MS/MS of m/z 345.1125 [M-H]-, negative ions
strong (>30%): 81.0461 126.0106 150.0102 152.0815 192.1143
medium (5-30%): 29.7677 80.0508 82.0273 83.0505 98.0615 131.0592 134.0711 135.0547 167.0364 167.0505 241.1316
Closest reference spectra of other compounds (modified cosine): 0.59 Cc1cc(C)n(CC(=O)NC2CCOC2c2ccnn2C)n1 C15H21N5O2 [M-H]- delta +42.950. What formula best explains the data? C17H19ClN4O2. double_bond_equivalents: 10. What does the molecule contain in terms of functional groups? amide; lactam; benzene ring; pyrazole; aryl chloride. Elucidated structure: Cn1cc(CCC(=O)NC2CC(=O)N(c3ccccc3Cl)C2)cn1. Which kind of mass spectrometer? Bruker timsTOF Pro 2. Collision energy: 40 eV. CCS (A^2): 180.7.
